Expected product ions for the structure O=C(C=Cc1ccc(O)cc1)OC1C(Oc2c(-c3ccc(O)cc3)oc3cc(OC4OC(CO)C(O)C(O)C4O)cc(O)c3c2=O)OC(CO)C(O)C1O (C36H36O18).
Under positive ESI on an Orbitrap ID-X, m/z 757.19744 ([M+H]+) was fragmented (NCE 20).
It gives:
**over 30%** 147.04413 [C9H7O2+]	291.08658 [C15H15O6+]	309.09732 [C15H17O7+]
**5 to 30%** 165.05475 [C9H9O3+]	229.08620 [C14H13O3+]	231.06546 [C13H11O4+]	273.07596 [C15H13O5+]	287.05551 [C15H11O6+]	449.10791 [C21H21O11+]
**up to 5%** 215.07060 [C13H11O3+]	255.06584 [C15H11O4+]	261.07553 [C14H13O5+]
